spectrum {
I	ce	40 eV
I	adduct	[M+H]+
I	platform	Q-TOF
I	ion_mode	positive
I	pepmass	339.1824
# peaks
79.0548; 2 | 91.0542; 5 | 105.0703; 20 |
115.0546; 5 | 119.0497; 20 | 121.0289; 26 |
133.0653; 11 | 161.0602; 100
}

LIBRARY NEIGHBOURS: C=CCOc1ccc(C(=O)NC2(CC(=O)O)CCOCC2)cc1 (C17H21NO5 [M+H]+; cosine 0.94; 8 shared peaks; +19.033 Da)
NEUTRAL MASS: 338.1743
FORMULA: C19H22N4O2
FRAGMENTS: 161.0602 C10H9O2+, 133.0653 C9H9O+, 121.0289 C7H5O2+, 119.0497 C8H7O+, 115.0546 C9H7+, 105.0703 C8H9+, 91.0542 C7H7+
SMILES: C=CCOc1ccc(C(=O)N2CCC(Nc3cccnn3)CC2)cc1
NAME: N-{1-[4-(prop-2-en-1-yloxy)benzoyl]piperidin-4-yl}pyridazin-3-amine
